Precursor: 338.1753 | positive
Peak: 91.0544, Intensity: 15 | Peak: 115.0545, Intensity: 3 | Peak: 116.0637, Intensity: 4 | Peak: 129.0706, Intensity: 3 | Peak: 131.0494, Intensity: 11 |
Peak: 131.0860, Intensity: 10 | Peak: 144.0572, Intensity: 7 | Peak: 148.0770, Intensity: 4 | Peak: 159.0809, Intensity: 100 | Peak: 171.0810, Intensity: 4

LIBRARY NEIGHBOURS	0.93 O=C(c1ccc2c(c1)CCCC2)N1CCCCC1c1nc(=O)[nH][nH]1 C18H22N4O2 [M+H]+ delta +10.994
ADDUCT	[M+H]+
CANDIDATE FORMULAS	C21H23NO3 (+0.7 ppm), C16H26F3NOS (-2.1 ppm), C15H29Cl2N3O (-2.2 ppm); 36 CHNOPSFCl formulas within 10 ppm
FORMULA	C21H23NO3
FRAGMENTS	159.0809 C11H11O+; 148.0770 C9H10NO+; 144.0572 C10H8O+; 131.0860 C10H11+; 131.0494 C9H7O+; 116.0637 C9H8+; 115.0545 C9H7+; 91.0544 C7H7+
DIAGNOSTIC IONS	91.0544 = benzyl/tropylium
GROUPS	amide, methoxy, benzene ring, furan
NAME	2-[3-(methoxymethyl)phenyl]-N-[(1S)-1-(3-methyl-1-benzofuran-2-yl)ethyl]acetamide
SMILES	COCc1cccc(CC(=O)NC(C)c2oc3ccccc3c2C)c1
INSTRUMENT	Bruker timsTOF Pro 2
COLLISION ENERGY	20/40/60 eV combined
CCS	185.6
